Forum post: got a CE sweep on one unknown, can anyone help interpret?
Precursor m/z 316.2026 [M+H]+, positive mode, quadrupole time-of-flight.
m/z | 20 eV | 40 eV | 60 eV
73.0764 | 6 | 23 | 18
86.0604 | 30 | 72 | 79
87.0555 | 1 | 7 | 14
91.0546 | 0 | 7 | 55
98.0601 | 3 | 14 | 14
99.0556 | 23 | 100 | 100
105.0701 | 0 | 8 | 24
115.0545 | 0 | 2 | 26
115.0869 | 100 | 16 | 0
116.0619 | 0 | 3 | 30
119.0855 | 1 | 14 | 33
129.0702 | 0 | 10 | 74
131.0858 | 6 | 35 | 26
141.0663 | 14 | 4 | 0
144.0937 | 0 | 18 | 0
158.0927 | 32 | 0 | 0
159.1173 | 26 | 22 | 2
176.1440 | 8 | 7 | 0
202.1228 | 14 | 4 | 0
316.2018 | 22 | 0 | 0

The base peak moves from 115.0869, C5H11N2O+, at the lowest energy to 99.0556, C4H7N2O+, at the highest.
Fragments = 202.1228 C13H16NO+, 159.1173 C12H15+, 158.0927 C6H12N3O2+, 144.0937 C11H12+, 141.0663 C6H9N2O2+, 131.0858 C10H11+, 129.0702 C10H9+, 119.0855 C9H11+
Formula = C18H25N3O2
Smiles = Cc1ccc(C2(CNC(=O)N3CCNC(=O)CC3)CC2)c(C)c1
